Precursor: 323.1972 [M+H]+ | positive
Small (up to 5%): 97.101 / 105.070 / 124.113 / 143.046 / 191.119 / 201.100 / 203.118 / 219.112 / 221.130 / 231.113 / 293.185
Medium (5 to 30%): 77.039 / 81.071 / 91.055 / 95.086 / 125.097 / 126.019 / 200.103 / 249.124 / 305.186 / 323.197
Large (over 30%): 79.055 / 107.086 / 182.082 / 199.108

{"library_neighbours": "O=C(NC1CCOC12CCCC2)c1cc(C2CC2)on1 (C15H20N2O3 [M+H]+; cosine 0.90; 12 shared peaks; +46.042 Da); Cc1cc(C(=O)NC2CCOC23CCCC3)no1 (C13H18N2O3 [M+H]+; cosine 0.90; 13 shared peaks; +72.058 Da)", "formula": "C17H26N2O4", "groups": "amide", "smiles": "CC(C)(C)OCc1cc(C(=O)NC2CCOC23CCCC3)no1", "instrument": "Bruker timsTOF Pro 2", "collision_energy": "20/40/60 eV combined", "ccs": "185.8"}
